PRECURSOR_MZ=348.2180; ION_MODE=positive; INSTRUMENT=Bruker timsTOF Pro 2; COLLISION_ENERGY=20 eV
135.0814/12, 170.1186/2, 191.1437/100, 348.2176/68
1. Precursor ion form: [M+H]+
2. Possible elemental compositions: C17H30FNO5 (-0.2 ppm), C20H29NO4 (+3.1 ppm), C15H27F2N5O2 (-7.4 ppm); 21 CHNOPSFCl formulas within 10 ppm
3. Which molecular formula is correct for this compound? C20H29NO4
4. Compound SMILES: CC(C)COc1ccc(C(C)(C)C(=O)N2CCC(C(=O)O)CC2)cc1
